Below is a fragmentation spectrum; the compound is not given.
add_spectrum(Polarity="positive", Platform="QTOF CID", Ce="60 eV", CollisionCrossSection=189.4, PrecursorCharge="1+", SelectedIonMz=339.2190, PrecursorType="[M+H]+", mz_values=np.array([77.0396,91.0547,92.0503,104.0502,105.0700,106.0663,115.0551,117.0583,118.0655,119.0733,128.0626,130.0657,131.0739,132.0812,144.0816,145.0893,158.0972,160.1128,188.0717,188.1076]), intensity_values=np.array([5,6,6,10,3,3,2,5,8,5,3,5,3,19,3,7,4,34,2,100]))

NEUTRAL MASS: 338.2107
DIAGNOSTIC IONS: 77.0396 = phenyl
FORMULA: C20H26N4O
SMILES: O=C(c1ccc(N2CCCCC2)cc1)N1CCCC(c2ncc[nH]2)C1
